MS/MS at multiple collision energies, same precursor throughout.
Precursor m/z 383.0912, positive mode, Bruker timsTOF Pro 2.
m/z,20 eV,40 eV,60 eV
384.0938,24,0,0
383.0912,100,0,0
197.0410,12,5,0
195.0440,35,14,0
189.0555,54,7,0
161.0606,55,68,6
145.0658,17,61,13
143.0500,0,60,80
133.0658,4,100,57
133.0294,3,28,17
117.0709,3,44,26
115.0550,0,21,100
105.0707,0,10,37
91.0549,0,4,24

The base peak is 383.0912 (C19H16ClN4O3+) when the collision energy is low and 115.0550 (C9H7+) when it is high.
In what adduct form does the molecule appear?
[M+H]+
For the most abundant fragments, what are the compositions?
189.0555 C11H9O3+; 161.0606 C10H9O2+; 145.0658 C10H9O+; 143.0500 C10H7O+; 133.0658 C9H9O+; 133.0294 C8H5O2+; 117.0709 C9H9+; 115.0550 C9H7+
Suggest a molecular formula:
C19H15ClN4O3
Structural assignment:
CC1(C(=O)Nc2cc(Cl)ccc2-n2cncn2)Cc2ccccc2C(=O)O1
